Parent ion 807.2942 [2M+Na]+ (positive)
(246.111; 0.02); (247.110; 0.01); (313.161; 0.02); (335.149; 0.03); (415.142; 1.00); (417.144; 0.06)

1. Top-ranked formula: C18H24N4O4S
2. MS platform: Bruker timsTOF Pro 2
3. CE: 60 eV
4. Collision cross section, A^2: 265.9
